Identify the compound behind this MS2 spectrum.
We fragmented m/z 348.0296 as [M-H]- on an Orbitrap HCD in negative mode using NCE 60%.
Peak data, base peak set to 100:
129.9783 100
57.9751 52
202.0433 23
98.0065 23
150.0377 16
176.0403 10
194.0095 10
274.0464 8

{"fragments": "194.0095 C9H8NS2-, 176.0403 C9H8N2S-, 150.0377 C8H8NS-, 129.9783 C4H4NS2-, 98.0065 C4H4NS-, 57.9751 CNS-", "formula": "C15H15N3OS3", "groups": "amide; nitrile; thioether; thiophene; thiazole", "smiles": "Cc1csc(SCC(=O)Nc2sc3c(c2C#N)CCCC3)n1"}
